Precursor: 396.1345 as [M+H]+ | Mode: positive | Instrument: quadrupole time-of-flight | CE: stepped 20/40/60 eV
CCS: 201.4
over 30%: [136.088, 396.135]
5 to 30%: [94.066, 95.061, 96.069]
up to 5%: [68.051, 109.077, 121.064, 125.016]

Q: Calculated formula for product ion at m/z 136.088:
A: C7H10N3+
Q: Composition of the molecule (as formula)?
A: C19H18ClN7O
Q: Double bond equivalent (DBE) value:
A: 14
Q: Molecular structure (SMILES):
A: Cn1nc(C2CC2)nc1Cn1cnc2c(cnn2Cc2ccc(Cl)cc2)c1=O
